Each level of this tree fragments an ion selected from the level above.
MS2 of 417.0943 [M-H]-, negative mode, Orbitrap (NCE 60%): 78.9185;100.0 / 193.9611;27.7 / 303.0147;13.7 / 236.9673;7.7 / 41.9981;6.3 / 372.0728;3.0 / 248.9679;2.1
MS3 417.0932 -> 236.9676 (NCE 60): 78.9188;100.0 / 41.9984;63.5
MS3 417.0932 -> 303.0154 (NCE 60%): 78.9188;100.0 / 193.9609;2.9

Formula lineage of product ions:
C19H22BrN4O2- -(C10H16N2O)-> C9H6BrN2O-
C19H22BrN4O2- -(C5H10N2O)-> C14H12BrN2O-
Give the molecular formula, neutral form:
C19H23BrN4O2
Identified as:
1-[1-(4-bromo-1H-indole-2-carbonyl)piperidin-4-yl]pyrrolidine-2-carboxamide
Output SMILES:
NC(=O)C1CCCN1C1CCN(C(=O)c2cc3c(Br)cccc3[nH]2)CC1
